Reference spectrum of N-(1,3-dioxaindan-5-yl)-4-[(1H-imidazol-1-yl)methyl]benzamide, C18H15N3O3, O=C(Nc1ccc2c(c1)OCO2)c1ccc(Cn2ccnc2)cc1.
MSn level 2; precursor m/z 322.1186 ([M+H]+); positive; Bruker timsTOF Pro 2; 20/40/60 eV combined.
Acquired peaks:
ms2 <- data.frame(mz = c(89.0390, 90.0467, 118.0417, 136.0396, 137.0239, 168.0807, 196.0756, 211.0759, 224.0711, 226.0865, 254.0816, 322.1190),
  intensity = c(20, 55, 43, 23, 5, 5, 11, 18, 11, 15, 100, 44))
Ion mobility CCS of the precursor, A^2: 188.8
